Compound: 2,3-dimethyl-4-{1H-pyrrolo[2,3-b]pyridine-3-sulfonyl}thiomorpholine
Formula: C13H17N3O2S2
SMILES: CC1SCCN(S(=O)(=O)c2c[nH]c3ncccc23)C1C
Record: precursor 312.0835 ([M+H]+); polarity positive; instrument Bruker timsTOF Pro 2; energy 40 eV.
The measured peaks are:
117.045 (int. 76)
118.053 (int. 999)
119.060 (int. 529)
130.069 (int. 225)
133.040 (int. 315)
135.056 (int. 313)
181.007 (int. 243)
183.023 (int. 487)
CCS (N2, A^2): 174.0
